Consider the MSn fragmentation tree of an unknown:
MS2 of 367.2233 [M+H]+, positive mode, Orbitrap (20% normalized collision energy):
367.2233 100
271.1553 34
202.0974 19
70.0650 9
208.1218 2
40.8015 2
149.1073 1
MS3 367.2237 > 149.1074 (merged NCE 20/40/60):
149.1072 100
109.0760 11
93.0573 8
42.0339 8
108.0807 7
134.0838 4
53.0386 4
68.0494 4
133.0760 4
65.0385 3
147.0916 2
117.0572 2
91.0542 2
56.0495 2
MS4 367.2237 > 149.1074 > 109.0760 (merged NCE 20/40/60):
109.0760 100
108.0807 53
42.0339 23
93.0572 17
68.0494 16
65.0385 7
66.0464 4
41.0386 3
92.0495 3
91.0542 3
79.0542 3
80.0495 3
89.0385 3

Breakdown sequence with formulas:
C20H27N6O+ -(C11H14N4O)-> C9H13N2+ -(C3H4)-> C6H9N2+
Question: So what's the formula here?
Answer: C20H26N6O
Question: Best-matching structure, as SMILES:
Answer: Cc1nc2ccnn2c(C)c1CCC(=O)N1CCCC1c1c(C)n[nH]c1C
